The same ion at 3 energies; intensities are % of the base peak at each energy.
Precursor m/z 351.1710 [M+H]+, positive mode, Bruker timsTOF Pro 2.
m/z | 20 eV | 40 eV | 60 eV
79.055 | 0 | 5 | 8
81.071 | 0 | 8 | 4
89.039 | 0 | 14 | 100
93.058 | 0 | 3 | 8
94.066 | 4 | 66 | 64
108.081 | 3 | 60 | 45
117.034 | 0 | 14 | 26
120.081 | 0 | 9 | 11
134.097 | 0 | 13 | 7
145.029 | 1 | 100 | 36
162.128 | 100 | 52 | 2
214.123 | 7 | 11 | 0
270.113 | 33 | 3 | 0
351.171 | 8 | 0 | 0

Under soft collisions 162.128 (C11H16N+) leads; under hard collisions 89.039 (C7H5+) leads.
{"fragments": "270.113 C16H16NO3+, 214.123 C14H16NO+, 162.128 C11H16N+, 145.029 C9H5O2+, 134.097 C9H12N+, 120.081 C8H10N+, 117.034 C8H5O+, 108.081 C7H10N+", "formula": "C21H22N2O3", "smiles": "Cn1cccc1C1CCCCCN1C(=O)c1cc2ccccc2c(=O)o1"}
